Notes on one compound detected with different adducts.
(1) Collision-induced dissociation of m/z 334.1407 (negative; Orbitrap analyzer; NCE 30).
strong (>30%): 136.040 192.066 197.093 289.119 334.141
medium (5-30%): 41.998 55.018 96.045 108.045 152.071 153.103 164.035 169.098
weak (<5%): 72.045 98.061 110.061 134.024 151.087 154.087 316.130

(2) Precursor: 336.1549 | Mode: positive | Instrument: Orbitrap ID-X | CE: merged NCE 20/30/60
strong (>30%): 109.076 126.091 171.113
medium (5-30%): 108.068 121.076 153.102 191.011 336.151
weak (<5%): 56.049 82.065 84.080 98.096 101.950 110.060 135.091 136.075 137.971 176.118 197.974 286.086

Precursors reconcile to 335.1480 from 334.1407 as [M-H]-; 335.1476 from 336.1549 as [M+H]+.
{"formula": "C16H21N3O5", "fragments": "from the [M+H]+ precursor, 171.113 C8H15N2O2+, 153.102 C8H13N2O+, 126.091 C7H12NO+, 121.076 C7H9N2+, 109.076 C6H9N2+", "smiles": "CC(C(=O)Nc1ccc2c(c1)OCO2)N1CCCC(O)(C(N)=O)C1"}
